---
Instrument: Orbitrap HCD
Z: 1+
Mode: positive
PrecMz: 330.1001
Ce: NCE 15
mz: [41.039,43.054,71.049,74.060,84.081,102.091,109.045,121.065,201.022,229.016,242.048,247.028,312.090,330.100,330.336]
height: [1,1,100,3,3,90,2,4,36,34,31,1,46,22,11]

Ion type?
[M+H]+
Major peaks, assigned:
312.090 C14H18NO5S+, 242.048 C10H12NO4S+, 229.016 C9H9O5S+, 201.022 C8H9O4S+, 121.065 C8H9O+, 102.091 C5H12NO+, 74.060 C3H8NO+, 71.049 C4H7O+
What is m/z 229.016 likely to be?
C9H9O5S+
What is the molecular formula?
C14H19NO6S
How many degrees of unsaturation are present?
6
Functional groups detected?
carboxylic acid; methoxy; sulfonamide; benzene ring
Molecular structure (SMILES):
COc1ccc(S(=O)(=O)N(C)C2CCOC2)c(CC(=O)O)c1
